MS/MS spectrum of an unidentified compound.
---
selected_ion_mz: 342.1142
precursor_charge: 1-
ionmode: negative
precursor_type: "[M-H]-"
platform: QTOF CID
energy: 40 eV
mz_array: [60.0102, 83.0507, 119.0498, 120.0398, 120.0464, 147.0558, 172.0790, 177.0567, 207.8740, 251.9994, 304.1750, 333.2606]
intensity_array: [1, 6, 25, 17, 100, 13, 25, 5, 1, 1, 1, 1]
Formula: C19H18FNO4
Smiles: O=C(O)c1cccc(C(=O)NC2(c3cccc(F)c3)CCOCC2)c1
